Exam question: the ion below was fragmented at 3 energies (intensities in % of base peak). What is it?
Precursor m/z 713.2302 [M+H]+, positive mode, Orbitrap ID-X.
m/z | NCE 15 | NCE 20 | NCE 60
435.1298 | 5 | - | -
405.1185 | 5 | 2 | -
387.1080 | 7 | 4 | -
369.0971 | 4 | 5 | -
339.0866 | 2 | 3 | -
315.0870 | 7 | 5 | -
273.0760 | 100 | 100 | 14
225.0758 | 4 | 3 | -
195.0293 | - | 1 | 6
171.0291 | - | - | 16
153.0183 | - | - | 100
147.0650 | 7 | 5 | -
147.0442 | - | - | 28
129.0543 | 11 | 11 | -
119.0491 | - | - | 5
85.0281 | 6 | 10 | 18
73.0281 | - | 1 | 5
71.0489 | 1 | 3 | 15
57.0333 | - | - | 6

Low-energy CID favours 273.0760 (C15H13O5+), whereas high-energy CID favours 153.0183 (C7H5O4+).
1. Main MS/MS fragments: 273.0760 C15H13O5+; 171.0291 C7H7O5+; 153.0183 C7H5O4+; 147.0442 C9H7O2+; 129.0543 C6H9O3+; 85.0281 C4H5O2+; 71.0489 C4H7O+
2. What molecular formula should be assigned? C32H40O18
3. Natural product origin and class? Shikimates and Phenylpropanoids / Flavonoids / Flavanones
4. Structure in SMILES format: CC1OC(OC2C(Oc3cc(O)c4c(c3)OC(c3ccc(O)cc3)CC4=O)OC(COC3OCC(O)C(O)C3O)C(O)C2O)C(O)C(O)C1O
5. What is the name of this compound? Theaflavanoside II
